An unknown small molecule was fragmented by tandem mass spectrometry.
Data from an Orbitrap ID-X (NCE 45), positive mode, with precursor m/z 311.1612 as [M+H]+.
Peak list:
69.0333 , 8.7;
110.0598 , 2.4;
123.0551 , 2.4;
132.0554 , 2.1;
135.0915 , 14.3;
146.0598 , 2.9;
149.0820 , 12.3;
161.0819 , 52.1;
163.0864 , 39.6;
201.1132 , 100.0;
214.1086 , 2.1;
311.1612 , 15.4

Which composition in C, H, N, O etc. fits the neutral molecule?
C16H18N6O
Present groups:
pyrimidine
Putative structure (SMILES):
Cc1ccc(=O)n(CC2CN(c3ncnc4cc(C)[nH]c34)C2)n1
